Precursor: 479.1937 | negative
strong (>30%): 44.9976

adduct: [M+HCOO]-
neutral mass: 434.1954
candidate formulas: C24H26N4O4 (+0.2 ppm), C17H32F2O10 (-2.0 ppm), C14H32F2N6O3S2 (+2.2 ppm); 78 CHNOPSFCl formulas within 5 ppm
formula: C24H26N4O4
fragments: 44.9976 CHO2-
smiles: Cc1ccccc1-c1noc(CC2CCCN(C(=O)NCc3ccc4c(c3)OCO4)C2)n1
instrument: Orbitrap ID-X
collision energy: NCE 20%
